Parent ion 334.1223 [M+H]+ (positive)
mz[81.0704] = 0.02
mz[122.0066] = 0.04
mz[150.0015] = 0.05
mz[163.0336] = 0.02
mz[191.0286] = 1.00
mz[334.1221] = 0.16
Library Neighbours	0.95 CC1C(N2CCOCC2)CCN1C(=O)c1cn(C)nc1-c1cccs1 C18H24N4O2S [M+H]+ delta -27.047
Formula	C16H19N3O3S
Smiles	Cn1cc(C(=O)NC2CCC(C(=O)O)CC2)c(-c2cccs2)n1
Instrument	Bruker timsTOF Pro 2
Collision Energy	stepped 20/40/60 eV
Ccs	178.2
